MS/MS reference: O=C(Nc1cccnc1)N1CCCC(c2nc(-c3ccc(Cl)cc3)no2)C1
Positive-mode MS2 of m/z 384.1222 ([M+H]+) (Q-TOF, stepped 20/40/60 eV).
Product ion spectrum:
{"mzs": [121.040, 264.091, 384.124, 179.001, 84.081, 112.076, 151.007, 262.075, 165.022],
 "intensities": [100, 61, 8, 8, 7, 3, 3, 2, 2],
 "assignment": ["C6H5N2O+", "C13H15ClN3O+", "C19H19ClN5O2+", "C8H4ClN2O+", "C5H10N+", "C6H10NO+", "C7H4ClN2+", "C13H13ClN3O+", "C8H6ClN2+"]}
CCS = 187.7
